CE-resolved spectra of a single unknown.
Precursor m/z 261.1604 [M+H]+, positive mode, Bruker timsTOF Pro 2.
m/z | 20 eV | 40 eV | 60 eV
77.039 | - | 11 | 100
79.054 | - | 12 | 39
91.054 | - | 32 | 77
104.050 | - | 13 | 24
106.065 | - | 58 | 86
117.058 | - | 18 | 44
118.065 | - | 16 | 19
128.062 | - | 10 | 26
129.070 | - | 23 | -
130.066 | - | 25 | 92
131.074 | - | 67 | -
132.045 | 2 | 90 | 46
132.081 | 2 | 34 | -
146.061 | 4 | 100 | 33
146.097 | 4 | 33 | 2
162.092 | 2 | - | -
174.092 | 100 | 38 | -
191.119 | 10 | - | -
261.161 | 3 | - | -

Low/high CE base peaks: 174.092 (C11H12NO+) / 77.039 (C6H5+).
{"fragments": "191.119 C11H15N2O+, 174.092 C11H12NO+, 146.097 C10H12N+, 146.061 C9H8NO+, 132.081 C9H10N+, 132.045 C8H6NO+, 131.074 C9H9N+, 130.066 C9H8N+", "formula": "C15H20N2O2", "smiles": "CC(C)C(=O)NCc1cccc(NC(=O)C2CC2)c1", "name": "N-{3-[(2-methylpropanamido)methyl]phenyl}cyclopropanecarboxamide"}
